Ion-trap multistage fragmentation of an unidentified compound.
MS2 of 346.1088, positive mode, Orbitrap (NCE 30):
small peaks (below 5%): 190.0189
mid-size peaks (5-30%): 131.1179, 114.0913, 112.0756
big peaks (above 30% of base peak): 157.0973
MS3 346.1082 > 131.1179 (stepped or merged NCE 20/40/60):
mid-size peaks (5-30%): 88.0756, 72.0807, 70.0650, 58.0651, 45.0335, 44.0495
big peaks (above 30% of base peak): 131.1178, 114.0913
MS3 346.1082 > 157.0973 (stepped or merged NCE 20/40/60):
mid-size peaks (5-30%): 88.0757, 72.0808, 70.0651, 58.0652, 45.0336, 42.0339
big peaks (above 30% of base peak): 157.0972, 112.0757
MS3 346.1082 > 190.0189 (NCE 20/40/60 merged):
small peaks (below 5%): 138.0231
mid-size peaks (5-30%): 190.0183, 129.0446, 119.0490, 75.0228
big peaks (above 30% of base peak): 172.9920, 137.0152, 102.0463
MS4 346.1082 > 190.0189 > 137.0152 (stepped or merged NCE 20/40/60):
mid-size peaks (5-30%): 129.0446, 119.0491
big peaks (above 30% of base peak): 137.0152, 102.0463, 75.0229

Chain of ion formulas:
C15H22Cl2N3O2+ -(C9H7Cl2NO)-> C6H15N2O+
C15H22Cl2N3O2+ -(C8H9Cl2N)-> C7H13N2O2+
C15H22Cl2N3O2+ -(C7H12N2O2)-> C8H10Cl2N+ -(ClH4N)-> C8H6Cl+
ADDUCT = [M+H]+
FORMULA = C15H21Cl2N3O2
SMILES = CN1CCOC(CNC(=O)NCCc2cc(Cl)cc(Cl)c2)C1
